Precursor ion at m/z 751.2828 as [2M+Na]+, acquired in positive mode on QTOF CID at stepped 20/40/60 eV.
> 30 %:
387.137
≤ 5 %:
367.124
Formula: C16H18F2N6O2
Rdbe: 10
